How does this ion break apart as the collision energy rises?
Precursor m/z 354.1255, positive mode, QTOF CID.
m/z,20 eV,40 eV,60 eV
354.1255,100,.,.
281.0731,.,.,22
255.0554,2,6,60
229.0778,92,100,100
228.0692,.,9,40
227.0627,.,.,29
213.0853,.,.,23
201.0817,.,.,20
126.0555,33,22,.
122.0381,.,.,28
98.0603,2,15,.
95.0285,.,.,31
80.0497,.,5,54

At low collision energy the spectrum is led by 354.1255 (C19H17FN3O3+); at high energy, 229.0778 (C13H10FN2O+) takes over.
{"adduct": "[M+H]+", "fragments": "229.0778 C13H10FN2O+; 227.0627 C13H8FN2O+; 213.0853 C13H10FN2+; 126.0555 C6H8NO2+; 98.0603 C5H8NO+; 80.0497 C5H6N+", "formula": "C19H16FN3O3", "name": "N-[2-(4-fluorophenyl)-1,3-benzoxazol-6-yl]-2-oxopiperidine-4-carboxamide", "smiles": "O=C1CC(C(=O)Nc2ccc3nc(-c4ccc(F)cc4)oc3c2)CCN1"}
